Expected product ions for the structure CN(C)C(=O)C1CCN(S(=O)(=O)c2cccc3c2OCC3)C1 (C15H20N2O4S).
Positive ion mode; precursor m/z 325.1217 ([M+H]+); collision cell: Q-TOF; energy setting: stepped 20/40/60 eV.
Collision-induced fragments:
91.055 86
119.050 47
125.108 16
135.045 17
141.103 6
171.081 7
183.012 34
185.084 13
200.108 84
205.065 26
280.064 43
325.122 100
Ion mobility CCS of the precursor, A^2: 170.6
